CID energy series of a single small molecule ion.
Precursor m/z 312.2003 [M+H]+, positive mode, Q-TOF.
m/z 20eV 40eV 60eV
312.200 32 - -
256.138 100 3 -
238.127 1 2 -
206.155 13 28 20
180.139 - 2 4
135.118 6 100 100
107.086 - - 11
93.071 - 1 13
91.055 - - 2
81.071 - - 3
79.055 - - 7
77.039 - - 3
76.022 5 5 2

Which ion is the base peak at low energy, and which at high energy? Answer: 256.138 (C13H22NO2S+) and 135.118 (C10H15+), respectively.
- Fragment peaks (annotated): 256.138 C13H22NO2S+, 206.155 C13H20NO+, 135.118 C10H15+, 107.086 C8H11+, 93.071 C7H9+
- What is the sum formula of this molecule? C17H29NO2S
- Give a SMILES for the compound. CC(C)(C)S(=O)CCNC(=O)C12CC3CC(CC(C3)C1)C2
